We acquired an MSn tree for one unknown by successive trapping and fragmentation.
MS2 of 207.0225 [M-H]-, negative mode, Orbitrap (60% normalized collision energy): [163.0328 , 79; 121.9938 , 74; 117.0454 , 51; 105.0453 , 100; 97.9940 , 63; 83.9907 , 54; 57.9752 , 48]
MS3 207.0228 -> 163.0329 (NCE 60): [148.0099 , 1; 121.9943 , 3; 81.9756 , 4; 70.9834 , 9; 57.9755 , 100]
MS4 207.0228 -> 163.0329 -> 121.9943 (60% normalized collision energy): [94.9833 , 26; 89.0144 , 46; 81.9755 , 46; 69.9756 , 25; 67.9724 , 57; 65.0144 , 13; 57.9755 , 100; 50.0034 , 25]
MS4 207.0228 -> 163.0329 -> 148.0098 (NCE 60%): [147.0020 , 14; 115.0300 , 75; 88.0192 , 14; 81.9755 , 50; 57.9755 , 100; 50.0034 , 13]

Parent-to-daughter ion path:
C9H7N2O2S- -(CO2)-> C8H7N2S- -(C3H5)-> C5H2N2S-
C9H7N2O2S- -(CO2)-> C8H7N2S- -(CH3)-> C7H4N2S-
{"formula": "C9H8N2O2S", "smiles": "O=C(O)c1c(C2CC2)nc2sccn12"}
